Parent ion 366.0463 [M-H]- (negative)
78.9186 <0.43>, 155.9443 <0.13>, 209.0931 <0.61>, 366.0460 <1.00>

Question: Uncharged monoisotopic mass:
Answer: 367.0532
Question: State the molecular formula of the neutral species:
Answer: C15H18BrN3O3
Question: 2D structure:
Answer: C(=O)(NC1CCN(C2CCOCC2)C1=O)c1ccncc1Br
Question: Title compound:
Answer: 3-bromo-N-[1-(oxan-4-yl)-2-oxopyrrolidin-3-yl]pyridine-4-carboxamide
Question: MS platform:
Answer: Bruker timsTOF Pro 2
Question: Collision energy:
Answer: 20 eV
Question: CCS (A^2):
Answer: 179.1
